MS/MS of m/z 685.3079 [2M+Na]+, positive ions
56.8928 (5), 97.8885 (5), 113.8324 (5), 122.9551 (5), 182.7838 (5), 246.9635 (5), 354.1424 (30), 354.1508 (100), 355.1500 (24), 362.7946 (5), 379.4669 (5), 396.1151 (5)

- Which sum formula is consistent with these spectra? C19H22FNO3
- Which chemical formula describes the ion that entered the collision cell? C38H44F2N2NaO6+
- Translate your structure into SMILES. Cc1ccc(C)c(OCCC(=O)NCCOc2ccccc2F)c1
- Which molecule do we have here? 3-(2,5-dimethylphenoxy)-N-[2-(2-fluorophenoxy)ethyl]propanamide
- Which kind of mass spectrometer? Bruker timsTOF Pro 2
- Energy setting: 60 eV
- Collision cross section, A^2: 247.3
